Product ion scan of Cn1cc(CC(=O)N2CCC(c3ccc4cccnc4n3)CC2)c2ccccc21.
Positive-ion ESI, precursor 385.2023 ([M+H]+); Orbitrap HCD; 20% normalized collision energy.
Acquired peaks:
above 30% of base peak | 214.134 [C13H16N3+] / 385.202 [C24H25N4O+]
5-30% | 144.081 [C10H10N+]
below 5% | 172.076 [C11H10NO+]
